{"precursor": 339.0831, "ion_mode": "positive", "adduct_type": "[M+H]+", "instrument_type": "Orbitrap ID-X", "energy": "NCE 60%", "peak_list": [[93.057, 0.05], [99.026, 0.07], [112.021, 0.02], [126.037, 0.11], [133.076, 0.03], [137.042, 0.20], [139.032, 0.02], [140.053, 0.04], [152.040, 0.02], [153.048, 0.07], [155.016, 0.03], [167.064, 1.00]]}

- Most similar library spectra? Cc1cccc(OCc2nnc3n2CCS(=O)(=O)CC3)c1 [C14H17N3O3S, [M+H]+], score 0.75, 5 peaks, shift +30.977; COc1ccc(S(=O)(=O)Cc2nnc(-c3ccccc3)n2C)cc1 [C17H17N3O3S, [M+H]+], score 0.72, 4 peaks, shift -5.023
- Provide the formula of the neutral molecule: C15H18N2O3S2
- Assign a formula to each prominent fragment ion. 167.064 C8H11N2S+; 153.048 C7H9N2S+; 137.042 C8H9S+; 126.037 C6H8NS+; 99.026 C5H7S+
- Hydrogen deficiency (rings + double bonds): 8
- Structural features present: methoxy, sulfonamide, benzene ring, thiophene
- Molecular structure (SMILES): CCc1ccc(C(C)=NNS(=O)(=O)c2ccc(OC)cc2)s1
- Can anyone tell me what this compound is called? N'-[1-(5-ethyl-2-thienyl)ethylidene]-4-methoxybenzenesulfonohydrazide
